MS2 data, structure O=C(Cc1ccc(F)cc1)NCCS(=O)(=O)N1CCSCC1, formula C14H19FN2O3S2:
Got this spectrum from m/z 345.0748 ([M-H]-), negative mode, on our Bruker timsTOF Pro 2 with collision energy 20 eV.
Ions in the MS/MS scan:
149.0389|22.6 149.0441|2.8 166.0003|100.0 285.0720|77.5 345.0743|4.9
